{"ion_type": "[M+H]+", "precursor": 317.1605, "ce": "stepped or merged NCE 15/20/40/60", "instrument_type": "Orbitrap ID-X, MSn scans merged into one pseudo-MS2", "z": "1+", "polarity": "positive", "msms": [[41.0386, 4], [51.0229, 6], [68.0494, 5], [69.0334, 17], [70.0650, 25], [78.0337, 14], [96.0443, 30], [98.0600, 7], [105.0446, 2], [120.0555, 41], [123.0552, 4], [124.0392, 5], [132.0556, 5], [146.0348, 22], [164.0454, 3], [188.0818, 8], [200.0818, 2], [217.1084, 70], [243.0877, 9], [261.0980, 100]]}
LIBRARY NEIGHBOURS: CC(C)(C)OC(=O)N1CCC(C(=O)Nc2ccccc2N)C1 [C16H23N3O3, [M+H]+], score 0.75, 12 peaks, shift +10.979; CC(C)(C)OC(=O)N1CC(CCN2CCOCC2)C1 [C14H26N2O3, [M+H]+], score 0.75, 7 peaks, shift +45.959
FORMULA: C16H20N4O3
NEUTRAL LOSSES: C4H8 (butene) to 261.0980, C5H8O2 (a Boc group, as isobutene + CO2) to 217.1084
SMILES: CC(C)(C)OC(=O)N1CCC(c2nc(-c3ccccn3)no2)C1
